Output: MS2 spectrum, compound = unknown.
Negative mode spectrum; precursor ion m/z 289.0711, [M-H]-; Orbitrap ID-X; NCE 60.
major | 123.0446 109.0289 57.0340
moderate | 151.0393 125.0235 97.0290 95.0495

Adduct [M-H]- -> M = 289.0711 + 1.0073 = 290.0784 Da
5 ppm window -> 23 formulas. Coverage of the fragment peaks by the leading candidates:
C10H15ClN4O4 +0.7 ppm, 100%
C9H15N4O5P +1.3 ppm, 100%
C13H16F2O3S -1.5 ppm, 100%
C15H14O6 -2.3 ppm, 100%
Tied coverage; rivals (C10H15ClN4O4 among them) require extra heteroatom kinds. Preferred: C15H14O6, -2.3 ppm, RDBE 9.
Major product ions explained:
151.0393 C8H7O3-, loss of C7H6O3
125.0235 C6H5O3-, loss of C9H8O3
123.0446 C7H7O2-, loss of C8H6O4
109.0289 C6H5O2-, loss of C9H8O4
97.0290 C5H5O2-, loss of C10H8O4
95.0495 C6H7O-, loss of C9H6O5
57.0340 C3H5O-, loss of C12H8O5
Substructure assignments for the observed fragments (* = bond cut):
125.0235 *Oc1cc(O)cc(O)c1*
109.0289 *c1ccc(O)c(O)c1
Natural-product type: Shikimates and Phenylpropanoids; Flavonoids
All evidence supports C15H14O6 with the connectivity Oc1cc(O)c2c(c1)OC(c1ccc(O)c(O)c1)C(O)C2.
